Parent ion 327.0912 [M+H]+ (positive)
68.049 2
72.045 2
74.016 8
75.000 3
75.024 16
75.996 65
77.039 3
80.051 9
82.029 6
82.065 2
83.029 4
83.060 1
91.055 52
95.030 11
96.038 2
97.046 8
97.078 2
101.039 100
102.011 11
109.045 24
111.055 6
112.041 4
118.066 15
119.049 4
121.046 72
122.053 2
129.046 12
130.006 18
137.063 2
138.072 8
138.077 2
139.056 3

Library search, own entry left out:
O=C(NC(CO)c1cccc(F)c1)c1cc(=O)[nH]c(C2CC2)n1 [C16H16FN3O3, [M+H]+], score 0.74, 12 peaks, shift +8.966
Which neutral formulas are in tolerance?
C11H17F2N2O5P (-1.2 ppm), C15H16ClFN2O3 (+1.8 ppm), C11H17F6O2P (-9.5 ppm); 79 CHNOPSFCl formulas within 10 ppm
Candidate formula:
C15H16ClFN2O3
Note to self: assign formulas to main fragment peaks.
121.046 C8H6F+; 109.045 C7H6F+; 102.011 C4H5ClN+; 101.039 C8H5+; 97.046 C6H6F+; 95.030 C6H4F+; 91.055 C7H7+; 75.996 C2H3ClN+
Are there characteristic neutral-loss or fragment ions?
109.045 = fluorobenzyl, 91.055 = benzyl/tropylium, 77.039 = phenyl
Structure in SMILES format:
Cc1noc(Cl)c1CCC(=O)NC(CO)c1cccc(F)c1
Instrument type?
Bruker timsTOF Pro 2
CE:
60 eV
CCS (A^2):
167.1
